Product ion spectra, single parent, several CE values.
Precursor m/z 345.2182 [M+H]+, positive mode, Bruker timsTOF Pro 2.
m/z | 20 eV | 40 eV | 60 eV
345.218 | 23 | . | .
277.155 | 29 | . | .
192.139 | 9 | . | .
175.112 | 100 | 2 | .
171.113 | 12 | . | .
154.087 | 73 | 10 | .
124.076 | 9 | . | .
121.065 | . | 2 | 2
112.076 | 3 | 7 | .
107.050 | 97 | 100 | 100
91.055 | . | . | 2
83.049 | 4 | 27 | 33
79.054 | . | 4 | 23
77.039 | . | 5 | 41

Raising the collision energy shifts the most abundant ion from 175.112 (C12H15O+) to 107.050 (C7H7O+).
1. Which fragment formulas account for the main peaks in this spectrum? 277.155 C15H21N2O3+, 175.112 C12H15O+, 171.113 C8H15N2O2+, 154.087 C8H12NO2+, 107.050 C7H7O+, 83.049 C5H7O+, 79.054 C6H7+, 77.039 C6H5+
2. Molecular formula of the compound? C20H28N2O3
3. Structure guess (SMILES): CC1CC1C(=O)NCCC(=O)NCc1ccccc1OC1CCCC1
